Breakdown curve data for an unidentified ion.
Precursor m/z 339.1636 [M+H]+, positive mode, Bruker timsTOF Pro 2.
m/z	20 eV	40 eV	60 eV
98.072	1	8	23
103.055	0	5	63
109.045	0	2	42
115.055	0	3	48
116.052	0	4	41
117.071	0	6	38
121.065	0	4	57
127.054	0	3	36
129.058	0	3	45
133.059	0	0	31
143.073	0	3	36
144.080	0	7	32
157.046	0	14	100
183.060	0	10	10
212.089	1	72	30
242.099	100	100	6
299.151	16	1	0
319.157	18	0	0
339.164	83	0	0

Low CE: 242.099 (C12H14F2NO2+) most intense. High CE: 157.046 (C8H7F2O+) most intense.
Major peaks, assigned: 319.157 C16H20FN4O2+, 299.151 C16H19N4O2+, 242.099 C12H14F2NO2+, 212.089 C11H12F2NO+, 157.046 C8H7F2O+, 144.080 C10H10N+, 127.054 C10H7+, 121.065 C8H9O+
Assigned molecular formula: C16H20F2N4O2
What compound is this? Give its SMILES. c1(OC(F)F)cccc(C2CN(Cc3nnc(C)n3C)CCO2)c1
